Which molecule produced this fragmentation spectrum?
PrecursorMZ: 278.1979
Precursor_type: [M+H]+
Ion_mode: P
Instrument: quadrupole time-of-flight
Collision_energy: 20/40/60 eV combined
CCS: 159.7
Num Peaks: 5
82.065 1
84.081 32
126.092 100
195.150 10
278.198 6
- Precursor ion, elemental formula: C14H24N5O+
- Neutral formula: C14H23N5O
- Groups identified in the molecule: amide; tertiary amine; pyrrolidine
- Candidate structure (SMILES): CC(=O)N(CC1CCCN1Cc1ncnn1C)C1CC1
